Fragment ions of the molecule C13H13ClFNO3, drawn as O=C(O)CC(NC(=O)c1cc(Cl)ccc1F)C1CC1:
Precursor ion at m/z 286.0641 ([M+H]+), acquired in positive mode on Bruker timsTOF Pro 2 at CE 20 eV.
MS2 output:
DOMINANT [>30%] | 156.986 [C7H3ClFO+], 174.012 [C7H6ClFNO+], 226.043 [C11H10ClFNO+]
INTERMEDIATE [5-30%] | 71.050 [C4H7O+], 95.050, 113.060 [C6H9O2+], 268.054 [C13H12ClFNO2+], 286.065 [C13H14ClFNO3+]
CCS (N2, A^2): 161.2
